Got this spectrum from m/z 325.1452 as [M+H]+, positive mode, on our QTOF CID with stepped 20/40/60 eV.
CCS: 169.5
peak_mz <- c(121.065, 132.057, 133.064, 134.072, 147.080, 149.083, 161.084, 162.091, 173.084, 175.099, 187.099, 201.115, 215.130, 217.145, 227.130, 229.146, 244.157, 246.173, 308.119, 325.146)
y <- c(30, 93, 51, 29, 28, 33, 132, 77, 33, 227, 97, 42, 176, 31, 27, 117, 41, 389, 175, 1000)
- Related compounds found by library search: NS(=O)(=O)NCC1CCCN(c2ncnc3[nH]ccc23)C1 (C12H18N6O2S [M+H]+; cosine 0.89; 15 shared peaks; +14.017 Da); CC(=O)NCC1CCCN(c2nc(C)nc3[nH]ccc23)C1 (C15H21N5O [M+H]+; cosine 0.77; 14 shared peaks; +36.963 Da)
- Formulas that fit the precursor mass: C18H25FS2 (-0.8 ppm), C10H19ClF2N8 (-3.1 ppm), C13H20N6O2S (+3.3 ppm), C14H21N4O3P (+8.6 ppm), C15H29ClOS2 (+9.5 ppm); 47 CHNOPSFCl formulas within 10 ppm
- Chemical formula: C13H20N6O2S
- In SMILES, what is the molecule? Cc1nc(N2CCCC(CNS(N)(=O)=O)C2)c2cc[nH]c2n1
